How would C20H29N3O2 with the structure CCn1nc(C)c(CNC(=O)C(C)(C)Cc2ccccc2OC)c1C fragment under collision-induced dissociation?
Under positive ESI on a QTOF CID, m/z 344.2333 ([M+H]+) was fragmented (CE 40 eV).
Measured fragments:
137.1081,100 109.0769,29 152.1191,13 121.0655,9 125.1080,9 163.1128,4 180.1136,2
Ion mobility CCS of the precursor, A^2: 182.7
